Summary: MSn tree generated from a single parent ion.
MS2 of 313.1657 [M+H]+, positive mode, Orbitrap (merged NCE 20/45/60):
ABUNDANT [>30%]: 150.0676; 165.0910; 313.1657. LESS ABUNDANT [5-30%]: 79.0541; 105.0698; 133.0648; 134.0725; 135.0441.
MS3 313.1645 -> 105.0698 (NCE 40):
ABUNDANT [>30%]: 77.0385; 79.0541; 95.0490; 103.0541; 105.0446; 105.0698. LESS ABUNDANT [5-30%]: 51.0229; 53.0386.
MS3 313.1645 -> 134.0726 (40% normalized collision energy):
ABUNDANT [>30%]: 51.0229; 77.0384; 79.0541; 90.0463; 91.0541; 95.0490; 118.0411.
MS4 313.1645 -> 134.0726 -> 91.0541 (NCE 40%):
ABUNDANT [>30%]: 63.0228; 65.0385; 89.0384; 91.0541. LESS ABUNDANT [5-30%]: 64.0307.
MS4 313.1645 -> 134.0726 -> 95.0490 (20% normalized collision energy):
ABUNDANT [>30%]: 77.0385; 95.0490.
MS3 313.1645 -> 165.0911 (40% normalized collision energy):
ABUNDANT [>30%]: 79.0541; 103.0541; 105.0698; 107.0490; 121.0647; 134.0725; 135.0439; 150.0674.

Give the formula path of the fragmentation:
C17H21N4O2+ -(C9H12N4O2)-> C8H9+
C17H21N4O2+ -(C8H11N4O)-> C9H10O+ -(C2H3O)-> C7H7+
C17H21N4O2+ -(C8H11N4O)-> C9H10O+ -(C3H3)-> C6H7O+
C17H21N4O2+ -(C7H8N4)-> C10H13O2+
Formula	C17H20N4O2
Smiles	COc1ccc(CCNc2nccn3nc(C)cc23)cc1OC
Name	N-[2-(3,4-dimethoxyphenyl)ethyl]-2-methylpyrazolo[1,5-a]pyrazin-4-amine
